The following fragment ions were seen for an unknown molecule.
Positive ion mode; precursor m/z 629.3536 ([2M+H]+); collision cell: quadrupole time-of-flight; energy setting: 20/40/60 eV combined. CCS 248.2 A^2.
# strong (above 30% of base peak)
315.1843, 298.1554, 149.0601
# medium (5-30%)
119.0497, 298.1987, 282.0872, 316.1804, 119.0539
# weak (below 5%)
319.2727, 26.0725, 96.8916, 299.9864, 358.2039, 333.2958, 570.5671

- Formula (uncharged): C17H22N4O2
- Give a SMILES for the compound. c1nc2c(n1CC)CCN(C(=O)c1cc(CN)ccc1OC)C2
